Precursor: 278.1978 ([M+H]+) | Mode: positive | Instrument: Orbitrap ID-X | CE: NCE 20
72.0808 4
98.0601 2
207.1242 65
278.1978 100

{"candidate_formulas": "C14H23N5O (+0.9 ppm), C14H31NS2 (+2.6 ppm), C11H24FN5O2 (-3.2 ppm)", "formula": "C14H23N5O", "fragments": "207.1242 C10H15N4O+; 72.0808 C4H10N+", "neutral_losses": "C4H9N (pyrrolidine) to 207.1242", "rdbe": "6", "groups": "urea, pyrrolidine", "smiles": "CC(C)c1nnc2n1CC(NC(=O)N1CCCC1)CC2"}
